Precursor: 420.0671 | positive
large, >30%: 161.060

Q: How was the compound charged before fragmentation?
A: [M+H]+
Q: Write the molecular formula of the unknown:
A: C20H18ClNO5S
Q: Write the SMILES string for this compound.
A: COc1cccc2cc(CNC(=O)C3(S(=O)(=O)c4ccc(Cl)cc4)CC3)oc12
Q: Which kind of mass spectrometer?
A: Bruker timsTOF Pro 2
Q: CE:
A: 20 eV
Q: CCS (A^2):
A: 265.9
